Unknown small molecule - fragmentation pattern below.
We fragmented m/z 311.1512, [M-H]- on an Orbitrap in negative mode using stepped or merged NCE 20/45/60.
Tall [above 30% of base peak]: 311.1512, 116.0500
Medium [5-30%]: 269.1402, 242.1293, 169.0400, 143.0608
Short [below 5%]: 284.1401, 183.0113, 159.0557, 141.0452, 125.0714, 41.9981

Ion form [M-H]-; neutral M computed as 311.1512 + 1.0073 = 312.1585.
Of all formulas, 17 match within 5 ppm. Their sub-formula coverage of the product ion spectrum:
C17H20N4O2 -0.5 ppm, 94%
C12H21ClN8 +2.3 ppm, 78%
C14H21FN4O3 -4.1 ppm, 83%
C10H17FN10O +4.5 ppm, 76%
Chosen: C17H20N4O2. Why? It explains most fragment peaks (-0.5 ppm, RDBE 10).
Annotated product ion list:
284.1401 C16H18N3O2-, loss of hydrogen cyanide (CHN)
269.1402 C15H17N4O-, loss of ketene (C2H2O)
242.1293 C14H16N3O-, loss of C3H3NO
169.0400 C10H5N2O-, loss of C7H14N2O
143.0608 C9H7N2-, loss of C8H12N2O2
116.0500 C8H6N-, loss of C9H13N3O2
These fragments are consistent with N-(1-acetylpiperidin-4-yl)-2-(1H-pyrazol-4-yl)benzamide, C17H20N4O2 (CC(=O)N1CCC(NC(=O)c2ccccc2-c2cn[nH]c2)CC1).
Alternative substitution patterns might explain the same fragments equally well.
